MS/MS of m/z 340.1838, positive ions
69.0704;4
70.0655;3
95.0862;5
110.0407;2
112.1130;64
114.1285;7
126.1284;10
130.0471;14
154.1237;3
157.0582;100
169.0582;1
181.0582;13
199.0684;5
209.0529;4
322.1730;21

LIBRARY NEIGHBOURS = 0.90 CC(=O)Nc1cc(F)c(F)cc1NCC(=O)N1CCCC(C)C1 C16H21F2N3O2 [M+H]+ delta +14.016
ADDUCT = [M+H]+
FORMULA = C17H23F2N3O2
FRAGMENTS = 322.1730 C17H22F2N3O+; 181.0582 C9H7F2N2+; 157.0582 C7H7F2N2+; 130.0471 C6H6F2N+; 126.1284 C8H16N+; 114.1285 C7H16N+; 112.1130 C7H14N+; 95.0862 C7H11+
NAME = N-(2-{[2-(2,6-dimethylpiperidin-1-yl)-2-oxoethyl]amino}-4,5-difluorophenyl)acetamide
SMILES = CC(=O)Nc1cc(F)c(F)cc1NCC(=O)N1C(C)CCCC1C
INSTRUMENT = Bruker timsTOF Pro 2
COLLISION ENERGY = 40 eV
CCS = 179.6
